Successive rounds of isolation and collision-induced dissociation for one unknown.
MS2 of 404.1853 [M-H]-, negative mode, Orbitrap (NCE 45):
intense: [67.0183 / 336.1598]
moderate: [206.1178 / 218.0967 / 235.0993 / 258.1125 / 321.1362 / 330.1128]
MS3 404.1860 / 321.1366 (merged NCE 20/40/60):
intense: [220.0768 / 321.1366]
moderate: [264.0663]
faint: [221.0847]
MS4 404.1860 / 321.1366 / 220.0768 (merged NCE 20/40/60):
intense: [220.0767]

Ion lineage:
C25H26NO4-, minus C5H7O gives C20H19NO3-, minus C5H9O2 gives C15H10NO-
Formula	C25H27NO4
Smiles	CCCCOC(=O)C1=C(C)NC2=C(C(=O)CC(c3ccccc3)C2)C1c1ccco1
